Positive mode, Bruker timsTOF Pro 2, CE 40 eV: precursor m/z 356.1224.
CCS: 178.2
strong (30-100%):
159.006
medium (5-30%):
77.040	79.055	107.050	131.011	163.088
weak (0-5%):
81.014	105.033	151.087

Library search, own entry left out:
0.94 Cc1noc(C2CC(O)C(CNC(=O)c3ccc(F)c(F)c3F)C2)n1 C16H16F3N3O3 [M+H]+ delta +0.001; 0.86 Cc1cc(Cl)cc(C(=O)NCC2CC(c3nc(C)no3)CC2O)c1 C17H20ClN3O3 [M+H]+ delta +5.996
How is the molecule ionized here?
[M+H]+
Possible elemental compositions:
C16H16F3N3O3 (+2.1 ppm), C13H21Cl2F2N5 (+2.6 ppm), C10H21N5O7S (-2.9 ppm); 86 CHNOPSFCl formulas within 10 ppm
State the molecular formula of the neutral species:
C16H16F3N3O3
In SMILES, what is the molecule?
Cc1noc(C2CC(O)C(CNC(=O)c3cc(F)c(F)c(F)c3)C2)n1
